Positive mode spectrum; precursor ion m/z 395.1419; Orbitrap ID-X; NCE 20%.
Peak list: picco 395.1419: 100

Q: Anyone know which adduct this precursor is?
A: [M+H]+
Q: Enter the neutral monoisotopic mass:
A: 394.1351
Q: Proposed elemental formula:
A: C22H22N2O3S
Q: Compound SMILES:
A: CC(=O)c1ccc(OCC(=O)NCc2sc(-c3ccccc3C)nc2C)cc1
